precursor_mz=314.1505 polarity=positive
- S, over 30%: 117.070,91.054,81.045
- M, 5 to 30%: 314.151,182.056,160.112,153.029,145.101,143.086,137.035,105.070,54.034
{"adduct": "[M+H]+", "neutral_mass": "313.1426", "candidate_formulas": "C9H21ClFN7O2 (+0.9 ppm), C17H19N3O3 (+1.9 ppm), C14H26ClF2NS (-3.3 ppm), C14H23ClF3NO (+3.8 ppm), C16H24ClNO3 (-4.0 ppm); 16 CHNOPSFCl formulas within 5 ppm", "formula": "C17H19N3O3", "fragments": "117.070 C9H9+, 91.054 C7H7+, 81.045 C4H5N2+", "smiles": "Cn1nc(C(=O)O)cc1C(=O)N1CCC(Cc2ccccc2)C1", "instrument": "Orbitrap ID-X", "collision_energy": "60% (normalized)"}
